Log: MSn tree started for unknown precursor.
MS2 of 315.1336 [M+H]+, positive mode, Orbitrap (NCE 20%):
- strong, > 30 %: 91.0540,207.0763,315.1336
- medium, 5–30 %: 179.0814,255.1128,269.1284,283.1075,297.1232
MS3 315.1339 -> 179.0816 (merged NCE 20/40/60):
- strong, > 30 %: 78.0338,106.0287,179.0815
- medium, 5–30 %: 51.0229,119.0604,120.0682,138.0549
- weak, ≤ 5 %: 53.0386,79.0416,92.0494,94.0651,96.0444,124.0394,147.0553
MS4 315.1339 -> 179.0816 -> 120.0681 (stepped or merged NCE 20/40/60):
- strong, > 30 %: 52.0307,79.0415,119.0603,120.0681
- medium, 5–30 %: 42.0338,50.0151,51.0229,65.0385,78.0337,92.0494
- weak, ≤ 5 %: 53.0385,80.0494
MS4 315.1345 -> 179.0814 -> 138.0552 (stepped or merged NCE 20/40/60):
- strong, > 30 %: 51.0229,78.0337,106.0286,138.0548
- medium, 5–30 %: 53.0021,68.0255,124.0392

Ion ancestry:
C17H19N2O4+ -(C8H8O2)-> C9H11N2O2+ -(C2H3O2)-> C7H8N2+
C17H19N2O4+ -(C8H8O2)-> C9H11N2O2+ -(C2H3N)-> C7H8NO2+
{"formula": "C17H18N2O4", "smiles": "COC(=O)C(=Cc1cnc(C)n1Cc1ccccc1)CC(=O)O"}
